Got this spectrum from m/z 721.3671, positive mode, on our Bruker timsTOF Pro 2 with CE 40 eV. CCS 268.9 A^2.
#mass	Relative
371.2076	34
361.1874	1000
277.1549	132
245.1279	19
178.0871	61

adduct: [2M+H]+
formula: C18H24N4O4
rdbe: 9
smiles: Oc1cc(C(=O)N2CC(OC)CC2c2nnc(C)o2)cc(CC(C)C)n1
name: 4-[(2R,4R)-4-methoxy-2-(5-methyl-1,3,4-oxadiazol-2-yl)pyrrolidine-1-carbonyl]-6-(2-methylpropyl)pyridin-2-ol
